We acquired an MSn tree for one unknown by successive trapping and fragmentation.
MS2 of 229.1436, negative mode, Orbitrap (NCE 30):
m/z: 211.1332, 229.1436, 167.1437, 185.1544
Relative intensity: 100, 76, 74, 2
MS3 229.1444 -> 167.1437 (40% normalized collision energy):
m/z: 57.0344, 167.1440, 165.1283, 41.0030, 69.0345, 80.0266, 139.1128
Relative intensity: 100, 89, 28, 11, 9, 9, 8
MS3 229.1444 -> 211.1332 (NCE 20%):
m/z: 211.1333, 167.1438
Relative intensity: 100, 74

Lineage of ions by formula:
C12H21O4- -(CH2O3)-> C11H19O-
C12H21O4- -(H2O)-> C12H19O3-
1. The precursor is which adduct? [M-H]-
2. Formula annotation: C12H22O4
3. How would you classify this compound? Fatty Acyls / Fatty acids and conjugates
4. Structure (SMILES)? O=C(O)CCCCCCCCCCC(=O)O
5. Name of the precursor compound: Dodecanedioic acid
